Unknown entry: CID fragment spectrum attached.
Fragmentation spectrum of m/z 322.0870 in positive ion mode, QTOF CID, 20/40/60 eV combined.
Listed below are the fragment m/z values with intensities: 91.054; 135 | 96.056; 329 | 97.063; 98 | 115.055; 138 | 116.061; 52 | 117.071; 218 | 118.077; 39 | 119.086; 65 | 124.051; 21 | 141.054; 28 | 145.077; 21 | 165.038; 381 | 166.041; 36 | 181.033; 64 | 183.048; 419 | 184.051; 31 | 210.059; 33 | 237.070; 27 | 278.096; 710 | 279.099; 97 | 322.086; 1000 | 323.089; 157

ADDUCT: [M+H]+
NEUTRAL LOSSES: CO2 (carbon dioxide) to 278.096
FORMULA: C14H15N3O4S
SMILES: Cn1ncc(NS(=O)(=O)c2ccc3c(c2)CCC3)c1C(=O)O
NAME: 4-(2,3-dihydro-1H-indene-5-sulfonamido)-1-methyl-1H-pyrazole-5-carboxylic acid
